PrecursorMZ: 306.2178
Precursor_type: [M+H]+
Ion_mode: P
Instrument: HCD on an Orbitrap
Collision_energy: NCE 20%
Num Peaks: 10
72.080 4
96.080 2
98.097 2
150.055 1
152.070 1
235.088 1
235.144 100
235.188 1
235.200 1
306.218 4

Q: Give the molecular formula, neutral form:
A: C17H27N3O2
Q: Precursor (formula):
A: C17H28N3O2+
Q: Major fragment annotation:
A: 235.144 C13H19N2O2+; 72.080 C4H10N+
Q: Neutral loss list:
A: C4H9N (pyrrolidine) to 235.144
Q: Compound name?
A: 3-hydroxy-1-methyl-6-(piperidin-1-ylmethyl)-2-(pyrrolidin-1-ylmethyl)pyridin-4(1H)-one
Q: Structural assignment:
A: C1CCCN(Cc2cc(=O)c(O)c(CN3CCCC3)n2C)C1
